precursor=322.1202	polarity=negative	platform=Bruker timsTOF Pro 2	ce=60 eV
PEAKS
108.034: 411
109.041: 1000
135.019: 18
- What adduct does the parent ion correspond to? [M-H]-
- Formula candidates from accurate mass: C18H17N3O3 (+1.5 ppm), C15H18FN3O4 (-2.0 ppm), C13H17F4N3O2 (+5.5 ppm), C8H18ClF4N7 (+8.2 ppm), C15H21N3O3S (-8.9 ppm); 43 CHNOPSFCl formulas within 10 ppm
- Which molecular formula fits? C18H17N3O3
- Main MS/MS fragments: 109.041 C5H5N2O-, 108.034 C5H4N2O-
- Assigned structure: O=C(CCCc1ncc(-c2ccccc2)o1)Nc1cnccc1O
- Compound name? N-(4-hydroxypyridin-3-yl)-4-(5-phenyl-1,3-oxazol-2-yl)butanamide
